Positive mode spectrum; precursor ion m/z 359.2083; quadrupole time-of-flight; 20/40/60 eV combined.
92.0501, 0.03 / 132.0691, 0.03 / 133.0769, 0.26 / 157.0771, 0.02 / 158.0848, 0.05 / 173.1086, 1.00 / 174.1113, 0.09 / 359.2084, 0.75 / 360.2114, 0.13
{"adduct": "[M+H]+", "neutral_mass": "358.2005", "formula": "C19H26N4O3", "precursor_ion": "C19H27N4O3+", "rdbe": "9", "smiles": "COCCN1CC(C(=O)NC(C)(C)c2nc3ccccc3n2C)CC1=O"}
